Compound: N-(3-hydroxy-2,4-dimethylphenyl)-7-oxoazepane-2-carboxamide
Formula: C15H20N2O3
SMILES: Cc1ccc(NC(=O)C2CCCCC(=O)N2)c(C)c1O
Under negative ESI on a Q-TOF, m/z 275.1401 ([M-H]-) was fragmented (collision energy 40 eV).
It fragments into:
(275.140 m/z, 0.021)
(162.056 m/z, 0.145)
(148.040 m/z, 0.070)
(136.077 m/z, 1.000)
(134.061 m/z, 0.063)
(121.054 m/z, 0.022)
CCS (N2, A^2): 171.2
